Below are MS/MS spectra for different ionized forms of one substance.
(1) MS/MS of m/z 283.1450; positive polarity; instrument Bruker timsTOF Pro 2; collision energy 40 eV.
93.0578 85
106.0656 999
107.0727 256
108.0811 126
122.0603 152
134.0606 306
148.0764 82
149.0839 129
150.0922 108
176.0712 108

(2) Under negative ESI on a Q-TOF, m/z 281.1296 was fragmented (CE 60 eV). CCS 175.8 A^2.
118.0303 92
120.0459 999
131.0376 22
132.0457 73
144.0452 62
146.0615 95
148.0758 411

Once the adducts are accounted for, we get 282.1377 from 283.1450 as [M+H]+, 282.1369 from 281.1296 as [M-H]-.
Which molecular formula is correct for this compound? C17H18N2O2. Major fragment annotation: from the [M+H]+ precursor, 149.0839 C9H11NO+; 134.0606 C8H8NO+; 122.0603 C7H8NO+; 108.0811 C7H10N+; 106.0656 C7H8N+. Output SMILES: CC(C(=O)N1CCCc2cccc(O)c21)c1cccnc1.
